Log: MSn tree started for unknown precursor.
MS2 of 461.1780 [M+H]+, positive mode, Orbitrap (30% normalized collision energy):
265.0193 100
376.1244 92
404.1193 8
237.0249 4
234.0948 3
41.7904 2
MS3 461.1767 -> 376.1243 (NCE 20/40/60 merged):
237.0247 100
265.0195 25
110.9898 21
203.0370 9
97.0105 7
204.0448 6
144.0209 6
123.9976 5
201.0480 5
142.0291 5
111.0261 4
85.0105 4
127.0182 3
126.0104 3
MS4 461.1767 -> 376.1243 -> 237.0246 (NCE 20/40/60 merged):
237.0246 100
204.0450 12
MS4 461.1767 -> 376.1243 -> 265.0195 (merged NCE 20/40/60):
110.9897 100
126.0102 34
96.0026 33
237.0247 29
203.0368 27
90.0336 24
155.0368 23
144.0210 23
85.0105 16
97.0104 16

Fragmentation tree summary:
C23H30ClN4O2S+ -(C4H7NO)-> C19H23ClN3OS+ -(C8H13NO)-> C11H10ClN2S+
C23H30ClN4O2S+ -(C4H7NO)-> C19H23ClN3OS+ -(C7H13N)-> C12H10ClN2OS+
Which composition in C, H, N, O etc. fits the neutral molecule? C23H29ClN4O2S
Output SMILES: Cc1ncc(Cl)cc1NCc1ccc(C(=O)NC(CC2CCCC2)C(=O)NC2CC2)s1
